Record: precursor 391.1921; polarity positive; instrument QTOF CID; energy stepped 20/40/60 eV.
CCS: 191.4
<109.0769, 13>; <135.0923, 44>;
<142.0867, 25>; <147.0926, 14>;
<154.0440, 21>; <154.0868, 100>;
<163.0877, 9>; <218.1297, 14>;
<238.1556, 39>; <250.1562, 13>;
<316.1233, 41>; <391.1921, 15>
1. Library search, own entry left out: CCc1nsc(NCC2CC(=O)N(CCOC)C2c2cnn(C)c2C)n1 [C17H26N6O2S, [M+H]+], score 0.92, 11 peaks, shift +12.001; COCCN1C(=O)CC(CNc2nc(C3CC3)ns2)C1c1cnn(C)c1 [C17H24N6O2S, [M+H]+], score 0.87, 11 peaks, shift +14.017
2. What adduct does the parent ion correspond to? [M+H]+
3. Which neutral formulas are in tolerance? C16H31N4O3PS (-1.6 ppm), C18H26N6O2S (+2.6 ppm), C17H25F3N4O3 (-7.8 ppm), C11H31N6O5PS (+8.7 ppm); 94 CHNOPSFCl formulas within 10 ppm
4. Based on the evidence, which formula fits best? C18H26N6O2S
5. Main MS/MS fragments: 316.1233 C15H18N5OS+, 238.1556 C12H20N3O2+, 154.0868 C8H12NO2+, 142.0867 C7H12NO2+, 135.0923 C8H11N2+
6. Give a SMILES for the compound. COCCN1C(=O)CC(CNc2nc(C3CC3)ns2)C1c1cnn(C)c1C
